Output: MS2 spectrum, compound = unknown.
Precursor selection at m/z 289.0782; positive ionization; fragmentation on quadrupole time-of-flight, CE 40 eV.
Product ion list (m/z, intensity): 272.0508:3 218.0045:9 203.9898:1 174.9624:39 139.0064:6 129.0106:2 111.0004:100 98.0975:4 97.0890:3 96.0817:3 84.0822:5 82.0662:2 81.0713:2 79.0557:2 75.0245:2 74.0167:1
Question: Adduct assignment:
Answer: [M+H]+
Question: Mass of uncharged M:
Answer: 288.0699
Question: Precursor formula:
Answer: C12H18ClN2O2S+
Question: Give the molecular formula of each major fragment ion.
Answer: 218.0045 C8H9ClNO2S+, 174.9624 C6H4ClO2S+, 111.0004 C4H3N2S+
Question: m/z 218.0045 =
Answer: C8H9ClNO2S+
Question: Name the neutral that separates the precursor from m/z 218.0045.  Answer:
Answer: C4H9N
Question: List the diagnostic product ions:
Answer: 84.0822 = tetrahydropyridinium (piperidine type)
Question: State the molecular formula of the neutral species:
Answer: C12H17ClN2O2S
Question: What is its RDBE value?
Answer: 5
Question: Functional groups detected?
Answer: primary amine, sulfonamide, benzene ring, piperidine, aryl chloride
Question: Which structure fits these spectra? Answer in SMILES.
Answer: NCC1CCCCN1S(=O)(=O)c1cccc(Cl)c1
